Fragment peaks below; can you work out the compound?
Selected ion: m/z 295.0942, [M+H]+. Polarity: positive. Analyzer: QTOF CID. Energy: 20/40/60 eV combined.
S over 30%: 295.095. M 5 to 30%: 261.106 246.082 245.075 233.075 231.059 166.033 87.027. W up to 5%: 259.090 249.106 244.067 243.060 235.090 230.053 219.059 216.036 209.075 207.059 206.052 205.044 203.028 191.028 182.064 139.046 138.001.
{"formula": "C14H18N2OS2", "smiles": "CC(C)(C)c1cc2c(=O)[nH]c(C3CCCS3)nc2s1"}
